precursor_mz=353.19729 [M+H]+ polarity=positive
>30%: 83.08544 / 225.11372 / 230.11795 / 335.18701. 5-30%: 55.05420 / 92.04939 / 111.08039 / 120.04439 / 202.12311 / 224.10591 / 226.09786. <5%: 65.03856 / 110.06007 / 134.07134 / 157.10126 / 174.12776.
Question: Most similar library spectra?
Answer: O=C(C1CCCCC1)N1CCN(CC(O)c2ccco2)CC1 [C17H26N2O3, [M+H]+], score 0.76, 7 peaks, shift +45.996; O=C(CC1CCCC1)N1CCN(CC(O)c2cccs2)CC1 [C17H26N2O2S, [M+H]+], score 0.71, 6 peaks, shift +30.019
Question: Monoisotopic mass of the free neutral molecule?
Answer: 352.1899
Question: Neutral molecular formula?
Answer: C20H24N4O2
Question: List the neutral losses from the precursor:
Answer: H2O (water) to 335.18701
Question: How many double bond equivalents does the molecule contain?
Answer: 11
Question: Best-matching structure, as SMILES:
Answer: N(C(=O)c1cccc(NC(=O)C2CCCCC2)c1)c1cc2n(n1)CCC2
Question: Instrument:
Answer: Orbitrap ID-X
Question: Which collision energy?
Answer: NCE 60%
